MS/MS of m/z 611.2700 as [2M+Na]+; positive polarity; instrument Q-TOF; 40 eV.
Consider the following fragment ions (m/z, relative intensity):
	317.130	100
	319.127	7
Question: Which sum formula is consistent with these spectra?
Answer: C15H22N2O2S
